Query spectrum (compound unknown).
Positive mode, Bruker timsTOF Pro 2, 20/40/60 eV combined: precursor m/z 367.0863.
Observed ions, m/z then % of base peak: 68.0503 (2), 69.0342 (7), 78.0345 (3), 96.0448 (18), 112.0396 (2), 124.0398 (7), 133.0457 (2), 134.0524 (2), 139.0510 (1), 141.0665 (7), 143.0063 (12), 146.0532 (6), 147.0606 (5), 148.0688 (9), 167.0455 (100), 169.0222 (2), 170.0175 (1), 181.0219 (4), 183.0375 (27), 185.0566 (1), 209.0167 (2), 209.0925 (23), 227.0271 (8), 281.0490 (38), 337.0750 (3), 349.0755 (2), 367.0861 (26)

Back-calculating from [M+H]+, 367.0863 - 1.0073 yields a neutral mass of 366.0790 Da.
Formula: C17H16ClFN2O4, +2.1 ppm, RDBE 10 (one of 150 candidates at 10 ppm).
Breaking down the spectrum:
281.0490 C13H11ClFN2O2+, loss of C4H6O2
209.0925 C10H13N2O3+, loss of C7H4ClFO
183.0375 C10H9ClF+, loss of C7H8N2O4
167.0455 C7H7N2O3+, loss of C10H10ClFO
96.0448 C5H6NO+, loss of C12H11ClFNO3
This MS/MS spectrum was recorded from O=C1NC(=O)C2CN(C(=O)C3CCOC3c3ccc(Cl)c(F)c3)CC12, which has the formula C17H16ClFN2O4.
